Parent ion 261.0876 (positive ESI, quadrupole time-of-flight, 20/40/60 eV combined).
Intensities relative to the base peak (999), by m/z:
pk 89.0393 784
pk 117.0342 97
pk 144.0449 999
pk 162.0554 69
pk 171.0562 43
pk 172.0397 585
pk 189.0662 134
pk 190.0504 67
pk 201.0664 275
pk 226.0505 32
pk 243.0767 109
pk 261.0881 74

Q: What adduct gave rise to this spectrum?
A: [M+H]+
Q: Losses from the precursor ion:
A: C2H4O2 (acetic acid) to 201.0664
Q: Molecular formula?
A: C13H12N2O4
Q: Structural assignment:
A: O=C(O)CCNC(=O)c1cc2ccccc2c(=O)[nH]1
